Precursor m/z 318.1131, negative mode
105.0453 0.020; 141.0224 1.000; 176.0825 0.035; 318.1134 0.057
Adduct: [M-H]-
Neutral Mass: 319.1200
Formula: C15H18ClN5O
Fragments: 176.0825 C9H10N3O-, 141.0224 C6H6ClN2-
Smiles: C(NC(=O)Nc1ccnc(C)c1Cl)c1ccnc(NCC)c1
Instrument: Bruker timsTOF Pro 2
Collision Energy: 20 eV
Ccs: 187.0
